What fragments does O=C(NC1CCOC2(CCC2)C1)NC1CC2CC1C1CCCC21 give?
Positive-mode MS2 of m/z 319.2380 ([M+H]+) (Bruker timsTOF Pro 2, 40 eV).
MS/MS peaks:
67.054,0.178; 71.049,0.087; 74.060,0.928; 77.039,0.131; 79.054,0.691; 81.070,0.578; 91.054,0.189; 93.070,0.173;
95.086,1.000; 97.101,0.062; 105.070,0.043; 107.086,0.210; 125.096,0.863; 135.117,0.748; 142.123,0.653; 195.149,0.851;
319.236,0.025
CCS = 182.2
